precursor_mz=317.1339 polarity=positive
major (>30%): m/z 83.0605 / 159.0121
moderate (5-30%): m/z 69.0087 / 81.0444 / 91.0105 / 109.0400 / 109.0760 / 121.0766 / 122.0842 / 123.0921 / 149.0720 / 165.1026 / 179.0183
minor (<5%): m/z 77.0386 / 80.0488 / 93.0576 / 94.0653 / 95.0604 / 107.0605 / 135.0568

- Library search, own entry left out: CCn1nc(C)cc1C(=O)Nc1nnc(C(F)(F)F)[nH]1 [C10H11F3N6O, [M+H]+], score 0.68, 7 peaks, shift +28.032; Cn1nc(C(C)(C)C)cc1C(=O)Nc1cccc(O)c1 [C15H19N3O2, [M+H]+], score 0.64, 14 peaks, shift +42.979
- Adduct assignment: [M+H]+
- Which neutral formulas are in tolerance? C12H15F3N6O (+2.2 ppm), C10H20N8S2 (+4.4 ppm), C11H19F3N2O5 (+6.4 ppm); 52 CHNOPSFCl formulas within 10 ppm
- Deduce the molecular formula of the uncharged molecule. C12H15F3N6O
- Annotate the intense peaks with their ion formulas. 159.0121 C4HF2N4O+; 123.0921 C7H11N2+; 83.0605 C4H7N2+
- What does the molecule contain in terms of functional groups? amide, pyrazole, trifluoromethyl
- Inferred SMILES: [nH]1c(NC(=O)c2cc(C(C)(C)C)nn2C)nnc1C(F)(F)F
- Instrument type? Bruker timsTOF Pro 2
- Energy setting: 60 eV
- CCS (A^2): 174.9
